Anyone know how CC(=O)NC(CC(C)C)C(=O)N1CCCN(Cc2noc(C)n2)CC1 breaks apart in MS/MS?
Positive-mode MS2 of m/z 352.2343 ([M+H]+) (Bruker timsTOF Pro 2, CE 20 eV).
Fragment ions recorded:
Abundant (above 30% of base peak): m/z 113.1077 [C6H13N2+], 197.1404 [C9H17N4O+], 352.2345 [C17H30N5O3+]
Less abundant (5-30%): m/z 128.1074 [C7H14NO+], 156.1022 [C8H14NO2+], 268.2025 [C14H26N3O2+]
Low abundance (below 5%): m/z 86.0964 [C5H12N+]
Collision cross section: 184.8
